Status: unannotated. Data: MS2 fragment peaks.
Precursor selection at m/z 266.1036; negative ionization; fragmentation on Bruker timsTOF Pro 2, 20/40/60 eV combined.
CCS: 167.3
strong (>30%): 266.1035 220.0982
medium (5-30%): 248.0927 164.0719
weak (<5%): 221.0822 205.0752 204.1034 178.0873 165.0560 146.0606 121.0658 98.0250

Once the [M-H]- adduct is accounted for, M = 266.1036 + 1.0073 = 267.1109 Da.
The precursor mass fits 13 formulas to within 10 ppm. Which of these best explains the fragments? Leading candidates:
C13H17NO5 +0.8 ppm, 100%
C11H19F2NO2S +1.6 ppm, 84%
C10H18FNO6 -3.5 ppm, 74%
C8H18ClN5O3 +4.0 ppm, 94%
C7H18N5O4P +4.6 ppm, 30%
Of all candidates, C13H17NO5 explains the product ions best (+0.8 ppm, RDBE 6).
Going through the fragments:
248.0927 C13H14NO4-, loss of water (H2O)
220.0982 C12H14NO3-, loss of formic acid (or H2O + CO) (CH2O2)
164.0719 C9H10NO2-, loss of C4H6O3
98.0250 C4H4NO2-, loss of C9H12O3
Substructures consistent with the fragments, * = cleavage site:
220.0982 *C(C)(O)CNC(=O)c1ccc(COC)cc1
164.0719 *NC(=O)c1ccc(COC)cc1
Output: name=2-hydroxy-3-{[4-(methoxymethyl)phenyl]formamido}-2-methylpropanoic acid; formula=C13H17NO5; smiles=COCc1ccc(C(=O)NCC(C)(O)C(=O)O)cc1
